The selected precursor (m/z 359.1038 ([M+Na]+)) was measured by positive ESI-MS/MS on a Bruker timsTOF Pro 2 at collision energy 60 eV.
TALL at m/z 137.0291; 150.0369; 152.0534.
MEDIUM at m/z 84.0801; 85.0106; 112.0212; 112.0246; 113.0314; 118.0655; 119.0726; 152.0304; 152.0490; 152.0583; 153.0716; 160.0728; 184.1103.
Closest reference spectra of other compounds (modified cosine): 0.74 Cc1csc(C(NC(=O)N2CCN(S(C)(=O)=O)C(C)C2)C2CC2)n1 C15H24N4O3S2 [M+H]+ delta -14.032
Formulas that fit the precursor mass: C8H22ClFN6O3S (-0.3 ppm), C16H20N2O4S (+0.6 ppm), C10H23Cl2FN4O3 (+4.3 ppm), C12H16N8O2S (+8.6 ppm); 75 CHNOPSFCl formulas within 10 ppm
What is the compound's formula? C16H20N2O4S
Precursor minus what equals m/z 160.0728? C8H9NO3S
Best-matching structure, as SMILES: O=C(O)C1C2CCCC2CN1C(=O)c1csc(C2CCCO2)n1
